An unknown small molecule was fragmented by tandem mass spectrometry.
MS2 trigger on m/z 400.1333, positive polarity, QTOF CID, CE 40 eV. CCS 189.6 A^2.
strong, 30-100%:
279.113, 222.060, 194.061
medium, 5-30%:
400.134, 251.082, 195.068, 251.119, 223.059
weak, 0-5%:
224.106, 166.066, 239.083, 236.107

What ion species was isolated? [M+H]+
Neutral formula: C20H21N3O4S
SMILES: CCS(=O)(=O)N1CC(CNC(=O)c2cc(-c3ccco3)nc3ccccc23)C1
